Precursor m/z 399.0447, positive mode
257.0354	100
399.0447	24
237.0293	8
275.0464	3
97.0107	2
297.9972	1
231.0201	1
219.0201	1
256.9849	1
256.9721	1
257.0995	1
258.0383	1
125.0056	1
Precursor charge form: [M+H]+. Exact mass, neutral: 398.0371. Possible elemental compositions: C12H11N6O8P (-0.4 ppm), C11H12F6N2O5S (+0.8 ppm), C17H13F3N2O2S2 (+0.9 ppm), C11H11Cl2F3N8O (-2.7 ppm), C13H14Cl2F2N4O4 (+3.5 ppm); 129 CHNOPSFCl formulas within 5 ppm. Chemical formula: C17H13F3N2O2S2. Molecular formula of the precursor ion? C17H14F3N2O2S2+. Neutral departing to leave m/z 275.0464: C6H4OS. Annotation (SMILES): O=C(Cc1cccs1)OC1CN(c2nc3c(C(F)(F)F)cccc3s2)C1. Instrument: Orbitrap ID-X. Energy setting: NCE 20.
